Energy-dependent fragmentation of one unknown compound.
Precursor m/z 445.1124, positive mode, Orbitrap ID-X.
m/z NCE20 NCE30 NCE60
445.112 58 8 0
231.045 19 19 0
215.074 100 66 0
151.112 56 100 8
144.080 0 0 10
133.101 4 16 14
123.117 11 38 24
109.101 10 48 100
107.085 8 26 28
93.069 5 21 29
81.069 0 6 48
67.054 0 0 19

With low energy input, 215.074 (C10H15O3S+) is the prominent product ion; with high energy input, 109.101 (C8H13+) is.
Q: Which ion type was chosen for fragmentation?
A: [M+H]+
Q: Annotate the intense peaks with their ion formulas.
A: 231.045 C10H13Cl2N2+; 215.074 C10H15O3S+; 151.112 C10H15O+; 144.080 C10H10N+; 133.101 C10H13+; 123.117 C9H15+; 109.101 C8H13+; 107.085 C8H11+
Q: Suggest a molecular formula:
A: C20H26Cl2N2O3S
Q: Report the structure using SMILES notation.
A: CC1(C)C2CCC1(CS(=O)(=O)N1CCN(c3cc(Cl)ccc3Cl)CC1)C(=O)C2
Q: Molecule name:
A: 1-({[4-(2,5-dichlorophenyl)piperazin-1-yl]sulfonyl}methyl)-7,7-dimethylbicyclo[2.2.1]heptan-2-one
